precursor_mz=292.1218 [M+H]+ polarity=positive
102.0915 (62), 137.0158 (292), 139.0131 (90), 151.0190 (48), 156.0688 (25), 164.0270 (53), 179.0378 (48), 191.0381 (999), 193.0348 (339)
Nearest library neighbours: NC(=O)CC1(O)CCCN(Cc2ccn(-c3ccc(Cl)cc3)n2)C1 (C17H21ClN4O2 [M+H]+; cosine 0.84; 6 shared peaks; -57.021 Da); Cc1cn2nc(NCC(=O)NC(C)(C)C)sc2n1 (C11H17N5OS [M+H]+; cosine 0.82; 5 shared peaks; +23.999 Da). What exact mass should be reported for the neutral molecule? 291.1138. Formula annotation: C15H18ClN3O. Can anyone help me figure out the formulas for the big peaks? 191.0381 C10H8ClN2+; 179.0378 C9H8ClN2+; 102.0915 C5H12NO+. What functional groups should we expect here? amide; benzene ring; imidazole; aryl chloride. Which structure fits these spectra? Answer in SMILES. CC(C)(C)C(=O)NCc1nc(-c2ccc(Cl)cc2)c[nH]1. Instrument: Bruker timsTOF Pro 2. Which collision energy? 40 eV. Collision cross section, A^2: 175.2.
